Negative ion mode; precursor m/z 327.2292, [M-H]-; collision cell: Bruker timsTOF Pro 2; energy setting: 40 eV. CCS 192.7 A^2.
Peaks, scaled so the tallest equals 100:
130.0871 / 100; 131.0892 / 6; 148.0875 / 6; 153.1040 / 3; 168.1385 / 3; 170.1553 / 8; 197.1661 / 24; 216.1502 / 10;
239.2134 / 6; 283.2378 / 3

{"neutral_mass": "328.2362", "precursor_ion": "C17H31N2O4-", "fragments": "197.1661 C11H21N2O-, 170.1553 C10H20NO-, 130.0871 C6H12NO2-", "formula": "C17H32N2O4", "rdbe": "3", "smiles": "O=C(NC(CC(C)C)C(=O)O)C(C(C)C)N1CC(C)OC(C)C1"}
